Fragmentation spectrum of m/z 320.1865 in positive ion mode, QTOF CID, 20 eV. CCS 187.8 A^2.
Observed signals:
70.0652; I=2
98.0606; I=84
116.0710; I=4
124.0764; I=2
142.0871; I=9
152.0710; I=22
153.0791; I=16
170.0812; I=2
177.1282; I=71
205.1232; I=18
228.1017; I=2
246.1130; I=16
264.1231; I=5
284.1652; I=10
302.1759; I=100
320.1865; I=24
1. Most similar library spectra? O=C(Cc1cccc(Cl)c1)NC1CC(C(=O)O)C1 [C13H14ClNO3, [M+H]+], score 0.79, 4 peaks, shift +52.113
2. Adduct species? [M+H]+
3. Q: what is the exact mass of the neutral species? 319.1784
4. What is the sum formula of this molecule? C18H25NO4
5. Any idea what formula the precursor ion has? C18H26NO4+
6. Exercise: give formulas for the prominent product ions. 302.1759 C18H24NO3+, 284.1652 C18H22NO2+, 246.1130 C14H16NO3+, 205.1232 C13H17O2+, 177.1282 C12H17O+, 153.0791 C8H11NO2+, 152.0710 C8H10NO2+, 98.0606 C5H8NO+
7. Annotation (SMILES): CC(Oc1ccc(C(C)(C)C)cc1)C(=O)NC1CC(C(=O)O)C1
8. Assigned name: (1s,3s)-3-[2-(4-tert-butylphenoxy)propanamido]cyclobutane-1-carboxylic acid
